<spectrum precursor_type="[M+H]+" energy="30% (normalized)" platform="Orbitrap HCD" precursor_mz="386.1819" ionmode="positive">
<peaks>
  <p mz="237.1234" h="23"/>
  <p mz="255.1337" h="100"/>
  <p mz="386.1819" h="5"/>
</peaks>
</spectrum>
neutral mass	385.1750
candidate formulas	C17H25F2N5OS (-0.4 ppm), C19H23N5O4 (-1.0 ppm), C15H27F3N3O3P (+1.1 ppm), C19H29ClFN3S (-2.2 ppm), C13H29Cl2N7O2 (-3.5 ppm); 36 CHNOPSFCl formulas within 5 ppm
formula	C19H23N5O4
fragments	237.1234 C12H17N2O3+
groups	amide; lactam; methoxy; pyridine; pyrazole
smiles	c12c(C(=O)N3CC(=O)Nc4cnccc43)nn(CCOC)c1C(C)OC(C)C2
